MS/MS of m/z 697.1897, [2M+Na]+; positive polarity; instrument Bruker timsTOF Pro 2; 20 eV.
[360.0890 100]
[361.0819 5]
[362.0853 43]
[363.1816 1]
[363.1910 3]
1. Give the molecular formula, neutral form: C16H17ClFN3O2
